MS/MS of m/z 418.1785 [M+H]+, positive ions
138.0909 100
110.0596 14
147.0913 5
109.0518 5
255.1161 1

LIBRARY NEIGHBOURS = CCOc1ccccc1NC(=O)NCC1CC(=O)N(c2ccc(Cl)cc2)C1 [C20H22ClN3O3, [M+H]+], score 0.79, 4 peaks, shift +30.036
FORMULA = C21H27N3O4S
FRAGMENTS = 147.0913 C9H11N2+; 138.0909 C8H12NO+; 110.0596 C6H8NO+; 109.0518 C6H7NO+
SMILES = CCCS(=O)(=O)N1CCCc2cc(NC(=O)Nc3ccccc3OCC)ccc21
INSTRUMENT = Orbitrap ID-X
COLLISION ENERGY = NCE 30
